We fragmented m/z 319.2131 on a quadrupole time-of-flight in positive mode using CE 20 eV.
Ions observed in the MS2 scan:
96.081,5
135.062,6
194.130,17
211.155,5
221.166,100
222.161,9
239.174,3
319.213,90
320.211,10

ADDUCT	[M+H-H2O]+
NEUTRAL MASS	336.2161
CANDIDATE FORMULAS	C17H28N4O3 (+0.7 ppm), C15H33N2O4P (-4.2 ppm), C16H32O7 (+4.7 ppm), C15H25FN8 (-6.6 ppm), C13H24N10O (+8.7 ppm); 18 CHNOPSFCl formulas within 10 ppm
FORMULA	C17H28N4O3
FRAGMENTS	221.166 C13H21N2O+, 194.130 C10H16N3O+, 96.081 C6H10N+
GROUPS	amide, alcohol, tertiary amine, piperidine
SMILES	C1CC(NC(=O)CC2(O)CCCC2)CN(Cc2noc(CC)n2)C1
